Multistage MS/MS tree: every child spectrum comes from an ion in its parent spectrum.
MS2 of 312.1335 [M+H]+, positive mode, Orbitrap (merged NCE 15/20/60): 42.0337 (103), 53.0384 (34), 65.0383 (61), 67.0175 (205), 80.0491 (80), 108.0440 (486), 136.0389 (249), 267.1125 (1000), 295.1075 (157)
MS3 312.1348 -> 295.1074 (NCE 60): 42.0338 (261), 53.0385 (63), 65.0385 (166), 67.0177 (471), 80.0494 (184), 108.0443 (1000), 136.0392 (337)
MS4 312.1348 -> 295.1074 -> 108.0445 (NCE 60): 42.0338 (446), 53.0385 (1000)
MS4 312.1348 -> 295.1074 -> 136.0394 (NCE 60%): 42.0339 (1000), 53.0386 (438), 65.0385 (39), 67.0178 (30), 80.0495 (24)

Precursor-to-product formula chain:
C17H18N3O3+ -(H3N)-> C17H15N2O3+ -(C11H9NO2)-> C6H6NO+
C17H18N3O3+ -(H3N)-> C17H15N2O3+ -(C10H9NO)-> C7H6NO2+
- Formula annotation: C17H17N3O3
- Proposed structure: N1(C(=O)c2cc(C)[nH]c(=O)c2)Cc2ccccc2CC1C(N)=O
